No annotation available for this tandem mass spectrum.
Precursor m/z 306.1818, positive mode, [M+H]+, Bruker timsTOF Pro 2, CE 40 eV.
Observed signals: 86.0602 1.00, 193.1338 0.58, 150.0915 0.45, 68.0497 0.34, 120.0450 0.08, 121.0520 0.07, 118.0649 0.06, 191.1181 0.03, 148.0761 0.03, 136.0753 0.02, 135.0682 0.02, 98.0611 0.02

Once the [M+H]+ adduct is accounted for, M = 306.1818 - 1.0073 = 305.1745 Da.
16 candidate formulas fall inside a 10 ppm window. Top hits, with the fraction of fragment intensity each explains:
C16H23N3O3 +1.9 ppm, 99%
C10H24N7O2P +5.3 ppm, 93%
C9H20FN9O2 +7.0 ppm, 93%
C14H22F3N3O +9.9 ppm, 92%
Of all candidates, C16H23N3O3 explains the product ions best (+1.9 ppm, RDBE 7).
Fragment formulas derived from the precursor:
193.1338 C11H17N2O+, loss of C5H7NO2
150.0915 C9H12NO+, loss of C7H12N2O2
121.0520 C7H7NO+, loss of C9H17N2O2
120.0450 C7H6NO+, loss of C9H18N2O2
118.0649 C8H8N+, loss of C8H16N2O3
86.0602 C4H8NO+, loss of C12H16N2O2
68.0497 C4H6N+, loss of C12H18N2O3
Fragments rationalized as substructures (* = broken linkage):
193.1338 *N1CCN(c2ccccc2OC)CC1
121.0520 *N(*)c1ccccc1OC
120.0450 *N(*)c1ccccc1OC
86.0602 *C1CC(O)CN1
The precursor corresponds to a C16H23N3O3 species with structure COc1ccccc1N1CCN(C(=O)C2CC(O)CN2)CC1.
